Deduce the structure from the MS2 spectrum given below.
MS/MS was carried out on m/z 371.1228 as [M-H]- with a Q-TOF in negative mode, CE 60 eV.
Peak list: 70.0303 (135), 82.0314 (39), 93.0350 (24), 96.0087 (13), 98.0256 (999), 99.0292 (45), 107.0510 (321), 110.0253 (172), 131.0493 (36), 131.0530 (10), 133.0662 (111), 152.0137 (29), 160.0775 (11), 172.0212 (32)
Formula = C17H19F3N2O4
Smiles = O=C(NC1(CO)COc2ccccc2C1)C1CC(=O)N(CC(F)(F)F)C1
